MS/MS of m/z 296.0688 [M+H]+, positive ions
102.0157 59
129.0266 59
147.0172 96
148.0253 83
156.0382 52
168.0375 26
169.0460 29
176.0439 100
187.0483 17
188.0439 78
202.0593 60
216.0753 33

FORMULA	C10H12F3N3O2S
FRAGMENTS	188.0439 C7H5F3N3+; 176.0439 C6H5F3N3+; 147.0172 C5H2F3N2+
SMILES	c1(N2CCCS(=O)(=O)CC2)nccc(C(F)(F)F)n1
INSTRUMENT	Bruker timsTOF Pro 2
COLLISION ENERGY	60 eV
